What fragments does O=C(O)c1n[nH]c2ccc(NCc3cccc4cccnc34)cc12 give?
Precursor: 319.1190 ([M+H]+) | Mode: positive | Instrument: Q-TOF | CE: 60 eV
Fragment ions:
- MAJOR [>30%]: 142.066	141.057	115.055
- MODERATE [5-30%]: 116.051
- MINOR [<5%]: 116.045	114.046	178.074	143.073	105.068	89.038	176.107
CCS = 172.3
